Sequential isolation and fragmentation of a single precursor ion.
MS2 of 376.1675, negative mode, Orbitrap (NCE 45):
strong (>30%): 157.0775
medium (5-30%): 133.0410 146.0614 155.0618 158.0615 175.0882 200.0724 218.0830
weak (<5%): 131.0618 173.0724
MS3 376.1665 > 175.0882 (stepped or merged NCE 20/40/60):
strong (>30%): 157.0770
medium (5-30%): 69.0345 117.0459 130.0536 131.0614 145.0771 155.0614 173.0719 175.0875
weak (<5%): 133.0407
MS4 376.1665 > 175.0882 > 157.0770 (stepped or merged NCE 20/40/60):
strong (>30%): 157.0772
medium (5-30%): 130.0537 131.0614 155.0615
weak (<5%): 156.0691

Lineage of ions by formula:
C22H22N3O3- -(C12H11NO2)-> C10H11N2O- -(H2O)-> C10H9N2-
Which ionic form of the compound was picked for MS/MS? [M-H]-. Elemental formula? C22H23N3O3. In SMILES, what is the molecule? O=C1Cc2cc(CCCC(=O)Nc3ccccc3N3CCCC3=O)ccc2N1.
